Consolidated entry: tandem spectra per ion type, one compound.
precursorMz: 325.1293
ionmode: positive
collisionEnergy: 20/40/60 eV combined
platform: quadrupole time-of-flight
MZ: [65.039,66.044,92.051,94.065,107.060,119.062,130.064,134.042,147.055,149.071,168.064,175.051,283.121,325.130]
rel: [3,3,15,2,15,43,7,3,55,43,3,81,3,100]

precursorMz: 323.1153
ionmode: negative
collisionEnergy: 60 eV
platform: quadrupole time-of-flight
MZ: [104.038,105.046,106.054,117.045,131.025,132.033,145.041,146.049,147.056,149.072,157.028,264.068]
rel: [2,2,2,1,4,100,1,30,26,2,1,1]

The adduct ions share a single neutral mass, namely 324.1220 from 325.1293 as [M+H]+; 324.1226 from 323.1153 as [M-H]-.
formula: C17H16N4O3
fragments: from the [M-H]- precursor, 147.056 C8H7N2O-; 146.049 C8H6N2O-; 132.033 C7H4N2O-; 131.025 C7H3N2O-
smiles: CC(=O)Nc1ccc(NC(=O)c2ccc3c(c2)[nH]c(=O)n3C)cc1
